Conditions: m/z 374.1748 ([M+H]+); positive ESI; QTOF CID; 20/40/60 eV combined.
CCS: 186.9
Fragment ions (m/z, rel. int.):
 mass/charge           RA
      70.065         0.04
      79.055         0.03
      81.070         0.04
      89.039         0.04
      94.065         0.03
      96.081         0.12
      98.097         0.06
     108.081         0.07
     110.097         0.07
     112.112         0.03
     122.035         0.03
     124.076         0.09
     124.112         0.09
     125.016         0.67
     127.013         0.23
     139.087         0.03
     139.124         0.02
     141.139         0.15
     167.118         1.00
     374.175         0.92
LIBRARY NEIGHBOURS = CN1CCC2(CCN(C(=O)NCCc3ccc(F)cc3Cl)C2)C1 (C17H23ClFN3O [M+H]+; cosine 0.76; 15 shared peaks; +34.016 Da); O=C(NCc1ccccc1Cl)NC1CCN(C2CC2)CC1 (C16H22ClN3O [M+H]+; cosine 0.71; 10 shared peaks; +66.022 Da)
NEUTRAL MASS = 373.1669
CANDIDATE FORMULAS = C15H25FN5O3P (-1.0 ppm), C19H24ClN5O (+1.6 ppm), C18H24N5O2P (+2.0 ppm), C15H28N5O2PS (-7.0 ppm), C12H29ClN5O4P (+7.9 ppm); 73 CHNOPSFCl formulas within 10 ppm
FORMULA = C19H24ClN5O
FRAGMENTS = 167.118 C9H15N2O+, 141.139 C8H17N2+, 125.016 C7H6Cl+, 124.112 C8H14N+, 124.076 C7H10NO+, 110.097 C7H12N+, 108.081 C7H10N+, 96.081 C6H10N+
DIAGNOSTIC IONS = 125.016 = chlorobenzyl; 70.065 = pyrrolinium (proline/pyrrolidine immonium)
SMILES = c1cc(Cl)ccc1Cn1cc(NC(=O)N2CCC3(CCN(C)C3)C2)cn1
NAME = N-{1-[(4-chlorophenyl)methyl]-1H-pyrazol-4-yl}-7-methyl-2,7-diazaspiro[4.4]nonane-2-carboxamide
